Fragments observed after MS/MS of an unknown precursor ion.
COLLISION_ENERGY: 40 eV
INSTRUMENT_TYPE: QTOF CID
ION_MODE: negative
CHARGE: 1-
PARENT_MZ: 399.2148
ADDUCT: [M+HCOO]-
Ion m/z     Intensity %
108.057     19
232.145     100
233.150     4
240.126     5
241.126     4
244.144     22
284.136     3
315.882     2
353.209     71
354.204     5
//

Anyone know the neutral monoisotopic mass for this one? 354.2168
Report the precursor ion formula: C20H27N6O3-
Key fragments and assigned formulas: 353.209 C19H25N6O-; 244.144 C14H18N3O-; 240.126 C13H14N5-; 232.145 C13H18N3O-; 108.057 C5H6N3-
Formula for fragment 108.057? C5H6N3-
Which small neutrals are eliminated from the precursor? CH2O2 (formic acid from the adduct) to 353.209
Q: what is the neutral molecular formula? C19H26N6O
Compute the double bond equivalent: 10
Notes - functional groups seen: amide; aniline nitrogen; piperidine; pyrazole
Enter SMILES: Cc1cncc(N2CCCC(c3n[nH]cc3NC(=O)C3CCCC3)C2)n1
